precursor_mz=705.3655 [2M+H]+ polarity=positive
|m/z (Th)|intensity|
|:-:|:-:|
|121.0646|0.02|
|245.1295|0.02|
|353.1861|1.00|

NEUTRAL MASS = 352.1787
FORMULA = C21H24N2O3
FRAGMENTS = 353.1861 C21H25N2O3+
SMILES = CCN(Cc1ccc(OC)cc1)C(=O)c1cccc(N2CCCC2=O)c1
INSTRUMENT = Bruker timsTOF Pro 2
COLLISION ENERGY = 20 eV
CCS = 266.1
